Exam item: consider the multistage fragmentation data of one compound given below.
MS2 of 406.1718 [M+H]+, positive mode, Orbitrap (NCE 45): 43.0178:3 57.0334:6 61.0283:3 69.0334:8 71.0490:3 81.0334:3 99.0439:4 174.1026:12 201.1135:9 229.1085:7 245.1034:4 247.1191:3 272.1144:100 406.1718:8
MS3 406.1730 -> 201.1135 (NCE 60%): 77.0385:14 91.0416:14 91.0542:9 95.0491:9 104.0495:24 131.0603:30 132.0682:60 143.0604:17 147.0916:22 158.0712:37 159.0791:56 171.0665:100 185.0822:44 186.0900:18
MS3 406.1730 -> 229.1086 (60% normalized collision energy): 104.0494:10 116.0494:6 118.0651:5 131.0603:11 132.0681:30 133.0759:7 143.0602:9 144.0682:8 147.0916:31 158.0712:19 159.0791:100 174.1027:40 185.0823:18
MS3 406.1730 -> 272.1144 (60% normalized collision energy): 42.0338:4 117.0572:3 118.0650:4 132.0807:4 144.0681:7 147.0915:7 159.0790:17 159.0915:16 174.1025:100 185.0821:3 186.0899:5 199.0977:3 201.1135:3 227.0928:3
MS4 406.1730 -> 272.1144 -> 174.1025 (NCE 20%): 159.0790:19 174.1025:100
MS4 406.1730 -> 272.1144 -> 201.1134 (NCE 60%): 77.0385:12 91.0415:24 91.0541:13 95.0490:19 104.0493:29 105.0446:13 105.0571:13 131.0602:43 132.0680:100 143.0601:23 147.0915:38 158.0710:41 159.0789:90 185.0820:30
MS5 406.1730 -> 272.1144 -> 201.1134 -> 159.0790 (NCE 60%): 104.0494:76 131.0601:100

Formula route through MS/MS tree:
C18H24N5O6+ -(C6H11NO5)-> C12H13N4O+
C18H24N5O6+ -(C5H10O4)-> C13H14N5O2+
Question: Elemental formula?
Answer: C18H23N5O6
Question: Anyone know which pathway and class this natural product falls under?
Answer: Alkaloids / Pseudoalkaloids / pteridine alkaloids
Question: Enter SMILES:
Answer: Cc1cc2nc3c(=O)[nH]c(=O)nc-3n(CC(O)C(O)C(O)CO)c2cc1N(C)C
Question: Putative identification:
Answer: Roseoflavin
Question: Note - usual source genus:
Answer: Streptomyces
